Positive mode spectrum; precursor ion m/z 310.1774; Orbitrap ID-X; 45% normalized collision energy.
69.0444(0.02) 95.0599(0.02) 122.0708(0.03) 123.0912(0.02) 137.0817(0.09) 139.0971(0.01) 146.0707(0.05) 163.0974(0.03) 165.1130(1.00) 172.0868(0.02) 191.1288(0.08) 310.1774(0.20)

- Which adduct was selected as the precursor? [M+H]+
- What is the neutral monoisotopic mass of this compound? 309.1702
- Chemical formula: C16H19N7
- Write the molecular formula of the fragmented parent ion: C16H20N7+
- Peak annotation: 191.1288 C10H15N4+; 165.1130 C8H13N4+; 137.0817 C6H9N4+
- Tentative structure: CCNc1ccnc(N2CCN(c3cccnc3C#N)CC2)n1
